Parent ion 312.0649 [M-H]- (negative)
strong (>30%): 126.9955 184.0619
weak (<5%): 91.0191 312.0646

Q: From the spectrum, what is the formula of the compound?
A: C14H16ClNO5
Q: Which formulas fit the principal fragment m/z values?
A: 184.0619 C8H10NO4-; 126.9955 C6H4ClO-
Q: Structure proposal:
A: O=C(O)C1CN(C(=O)CCOc2ccccc2Cl)CCO1
Q: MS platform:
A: Bruker timsTOF Pro 2
Q: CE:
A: stepped 20/40/60 eV
Q: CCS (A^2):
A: 169.7
